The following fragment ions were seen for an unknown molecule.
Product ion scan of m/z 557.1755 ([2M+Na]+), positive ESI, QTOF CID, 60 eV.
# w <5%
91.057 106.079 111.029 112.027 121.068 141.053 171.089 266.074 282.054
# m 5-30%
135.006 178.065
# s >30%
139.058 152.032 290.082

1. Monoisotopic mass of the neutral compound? 267.0929
2. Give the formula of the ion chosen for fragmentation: C26H34N2NaO6S2+
3. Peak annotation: 290.082 C13H17NNaO3S+, 152.032 C5H7NNaO3+, 139.058 C8H11S+, 135.006 C5H4NaO3+
4. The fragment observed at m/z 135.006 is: C5H4NaO3+
5. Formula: C13H17NO3S
6. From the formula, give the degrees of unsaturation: 6
7. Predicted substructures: carboxylic acid; amide; thiophene
8. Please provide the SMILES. Cc1sc(C)cc1C(C)NC(=O)C1CC1C(=O)O
9. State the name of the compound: 2-{[1-(2,5-dimethylthiophen-3-yl)ethyl]carbamoyl}cyclopropane-1-carboxylic acid
